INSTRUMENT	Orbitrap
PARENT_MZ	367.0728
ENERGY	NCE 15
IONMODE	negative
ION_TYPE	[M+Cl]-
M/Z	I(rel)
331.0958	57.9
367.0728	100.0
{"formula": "C16H17ClN4O2", "fragments": "331.0958 C16H16ClN4O2-", "neutral_losses": "ClH (hydrogen chloride) to 331.0958", "smiles": "Cc1cc2n(CCNC(=O)COc3ccc(Cl)cc3)ccn2n1"}
